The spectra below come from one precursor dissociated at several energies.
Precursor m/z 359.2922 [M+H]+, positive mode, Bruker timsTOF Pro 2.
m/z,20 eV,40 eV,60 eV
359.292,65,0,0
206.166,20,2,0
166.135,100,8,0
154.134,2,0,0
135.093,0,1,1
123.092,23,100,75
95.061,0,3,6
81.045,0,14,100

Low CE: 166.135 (C9H16N3+) most intense. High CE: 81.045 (C4H5N2+) most intense.
{"fragments": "206.166 C12H20N3+, 166.135 C9H16N3+, 123.092 C7H11N2+, 81.045 C4H5N2+", "formula": "C20H34N6", "smiles": "CCN1CCCC(CN(C)Cc2nccn2C(C)C)C1c1cnn(C)c1"}
